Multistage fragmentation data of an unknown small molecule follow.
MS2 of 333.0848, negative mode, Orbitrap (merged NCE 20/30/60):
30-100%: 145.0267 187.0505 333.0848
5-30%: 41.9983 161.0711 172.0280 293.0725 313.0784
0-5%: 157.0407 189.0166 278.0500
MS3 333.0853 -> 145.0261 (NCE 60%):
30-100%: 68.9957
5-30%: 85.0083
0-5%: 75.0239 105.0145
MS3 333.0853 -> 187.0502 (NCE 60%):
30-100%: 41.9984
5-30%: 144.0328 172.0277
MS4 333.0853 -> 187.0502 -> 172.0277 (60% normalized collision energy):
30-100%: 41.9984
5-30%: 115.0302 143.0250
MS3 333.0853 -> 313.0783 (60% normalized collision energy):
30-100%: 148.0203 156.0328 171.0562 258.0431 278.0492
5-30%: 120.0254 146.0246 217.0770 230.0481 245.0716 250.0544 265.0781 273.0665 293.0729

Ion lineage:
C17H12F3N2O2- -(C10H8N2O2)-> C7H4F3-
C17H12F3N2O2- -(C7H5F3)-> C10H7N2O2- -(CH3)-> C9H4N2O2-
C17H12F3N2O2- -(FH)-> C17H11F2N2O2-
Precursor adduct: [M-H]-
From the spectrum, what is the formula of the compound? C17H13F3N2O2
Write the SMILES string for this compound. CN1C(=O)Cc2cc(NC(=O)c3ccccc3C(F)(F)F)ccc21
